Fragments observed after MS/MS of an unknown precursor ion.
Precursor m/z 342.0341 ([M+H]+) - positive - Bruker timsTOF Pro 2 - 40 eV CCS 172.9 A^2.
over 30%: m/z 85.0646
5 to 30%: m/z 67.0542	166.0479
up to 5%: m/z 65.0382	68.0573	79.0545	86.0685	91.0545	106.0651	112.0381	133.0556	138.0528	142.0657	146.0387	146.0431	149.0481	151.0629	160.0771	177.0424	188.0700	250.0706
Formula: C14H16BrNO4
Smiles: Cc1c(NC(=O)C2CCCCO2)cc(Br)cc1C(=O)O
